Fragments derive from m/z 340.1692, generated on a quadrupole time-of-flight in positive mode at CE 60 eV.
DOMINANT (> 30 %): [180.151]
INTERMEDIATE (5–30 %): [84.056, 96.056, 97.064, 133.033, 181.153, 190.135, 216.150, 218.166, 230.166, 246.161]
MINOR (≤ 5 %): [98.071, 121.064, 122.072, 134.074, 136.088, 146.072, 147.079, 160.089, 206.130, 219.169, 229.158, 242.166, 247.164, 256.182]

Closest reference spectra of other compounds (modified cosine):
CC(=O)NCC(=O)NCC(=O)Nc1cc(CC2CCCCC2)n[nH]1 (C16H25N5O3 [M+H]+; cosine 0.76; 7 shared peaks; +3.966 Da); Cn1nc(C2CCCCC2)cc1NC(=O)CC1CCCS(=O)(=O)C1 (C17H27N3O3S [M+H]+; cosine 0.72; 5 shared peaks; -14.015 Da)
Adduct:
[M+H]+
Enter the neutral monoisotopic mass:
339.1617
Elemental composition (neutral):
C16H25N3O3S
What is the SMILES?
O=C(CC1CCS(=O)(=O)C1)Nc1cc(CC2CCCCC2)n[nH]1
